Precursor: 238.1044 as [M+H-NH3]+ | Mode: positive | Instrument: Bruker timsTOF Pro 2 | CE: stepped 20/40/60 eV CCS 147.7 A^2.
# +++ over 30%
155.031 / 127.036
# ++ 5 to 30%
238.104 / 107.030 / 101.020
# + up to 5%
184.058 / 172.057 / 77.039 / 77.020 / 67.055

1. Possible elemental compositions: C8H14N8O2 (-1.2 ppm), C13H16F2N2O (+2.4 ppm), C9H23N2O2PS (+7.4 ppm), C8H19FN4O2S (+9.4 ppm); 15 CHNOPSFCl formulas within 10 ppm
2. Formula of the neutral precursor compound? C13H16F2N2O
3. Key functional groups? amide; primary amine; benzene ring; aryl fluoride
4. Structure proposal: Cc1cc(F)c(C(=O)NCC2CC(N)C2)cc1F
